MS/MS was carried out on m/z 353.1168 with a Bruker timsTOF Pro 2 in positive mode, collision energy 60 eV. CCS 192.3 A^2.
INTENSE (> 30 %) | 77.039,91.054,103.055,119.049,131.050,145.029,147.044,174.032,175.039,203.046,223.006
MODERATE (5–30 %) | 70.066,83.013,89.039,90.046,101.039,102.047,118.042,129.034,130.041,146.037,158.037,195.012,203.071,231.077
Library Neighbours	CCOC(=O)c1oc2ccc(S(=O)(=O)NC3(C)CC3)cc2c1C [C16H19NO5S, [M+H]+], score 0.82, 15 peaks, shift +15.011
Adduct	[M+H]+
Neutral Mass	352.1093
Candidate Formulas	C16H20N2O5S (+0.7 ppm), C13H24ClF3O3S (+2.4 ppm), C17H13FN6O2 (+3.2 ppm), C9H18ClFN10S (-4.0 ppm), C16H27Cl2O2P (-8.7 ppm); 102 CHNOPSFCl formulas within 10 ppm
Formula	C16H20N2O5S
Name	ethyl 3-methyl-5-[(pyrrolidin-3-yl)sulfamoyl]-1-benzofuran-2-carboxylate
Smiles	CCOC(=O)c1oc2ccc(S(=O)(=O)NC3CCNC3)cc2c1C
